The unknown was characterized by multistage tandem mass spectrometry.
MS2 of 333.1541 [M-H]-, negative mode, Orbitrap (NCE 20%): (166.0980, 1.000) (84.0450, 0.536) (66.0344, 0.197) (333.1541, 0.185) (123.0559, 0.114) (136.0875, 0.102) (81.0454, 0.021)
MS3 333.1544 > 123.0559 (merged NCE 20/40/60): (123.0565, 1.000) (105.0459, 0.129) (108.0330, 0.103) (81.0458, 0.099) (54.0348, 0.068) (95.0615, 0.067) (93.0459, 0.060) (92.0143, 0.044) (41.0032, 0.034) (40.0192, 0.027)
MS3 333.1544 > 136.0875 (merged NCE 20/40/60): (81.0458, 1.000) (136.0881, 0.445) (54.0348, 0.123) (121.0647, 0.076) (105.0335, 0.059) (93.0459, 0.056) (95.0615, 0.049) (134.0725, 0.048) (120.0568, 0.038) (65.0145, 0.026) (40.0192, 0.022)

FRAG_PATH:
C14H20F3N4O2- -(C8H13F3N2O)-> C6H7N2O-
C14H20F3N4O2- -(C7H10F3NO2)-> C7H10N3-
FORMULA: C14H21F3N4O2
SMILES: CC(C)C(NC(=O)N1CCOC(c2ccnn2C)C1)C(F)(F)F
